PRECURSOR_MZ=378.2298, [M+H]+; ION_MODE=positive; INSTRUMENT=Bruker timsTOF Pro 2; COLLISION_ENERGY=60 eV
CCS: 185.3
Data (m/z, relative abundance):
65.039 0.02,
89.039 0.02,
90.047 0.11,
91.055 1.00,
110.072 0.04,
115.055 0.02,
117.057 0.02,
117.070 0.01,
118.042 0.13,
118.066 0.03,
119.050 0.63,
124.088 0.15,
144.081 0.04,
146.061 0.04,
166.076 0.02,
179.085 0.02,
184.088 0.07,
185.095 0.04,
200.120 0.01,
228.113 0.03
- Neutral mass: 377.2216
- Formula, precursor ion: C22H28N5O+
- Annotate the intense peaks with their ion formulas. 146.061 C9H8NO+; 144.081 C10H10N+; 124.088 C6H10N3+; 119.050 C8H7O+; 110.072 C5H8N3+; 91.055 C7H7+; 90.047 C7H6+
- Any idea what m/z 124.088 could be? C6H10N3+
- Loss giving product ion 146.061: C13H20N4
- Key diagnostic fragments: 91.055 = benzyl/tropylium
- What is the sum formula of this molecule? C22H27N5O
- What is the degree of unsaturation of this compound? 12
- List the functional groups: amide; tertiary amine; benzene ring
- SMILES: CC(CNC(=O)c1cccc(CN(C)Cc2ccccc2)c1)c1nncn1C
